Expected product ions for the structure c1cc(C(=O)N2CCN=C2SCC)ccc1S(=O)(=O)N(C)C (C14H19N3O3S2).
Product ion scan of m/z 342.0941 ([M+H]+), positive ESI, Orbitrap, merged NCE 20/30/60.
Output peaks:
42.034[3] C2H4N+|44.049[2] C2H6N+|79.054[3] C6H7+|92.016[18] C2H6NOS+|105.033[4] C7H5O+|120.080[8] C8H10N+|147.068[6] C9H9NO+|148.075[100] C9H10NO+|212.038[100] C9H10NO3S+|255.080[51] C11H15N2O3S+|342.094[42] C14H20N3O3S2+
